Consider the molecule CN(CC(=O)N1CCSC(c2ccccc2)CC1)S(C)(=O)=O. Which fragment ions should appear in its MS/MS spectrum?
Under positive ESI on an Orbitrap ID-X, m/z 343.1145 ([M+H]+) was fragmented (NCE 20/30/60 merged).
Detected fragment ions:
mz:117.0695 int:100 = C9H9+, mz:122.0267 int:38 = C3H8NO2S+, mz:239.0521 int:26 = C7H15N2O3S2+, mz:115.0539 int:17 = C9H7+, mz:44.0493 int:14 = C2H6N+, mz:343.1145 int:10 = C15H23N2O3S2+, mz:91.0539 int:5 = C7H7+, mz:196.0096 int:3, mz:144.0679 int:3, mz:118.0317 int:3 = C4H8NOS+
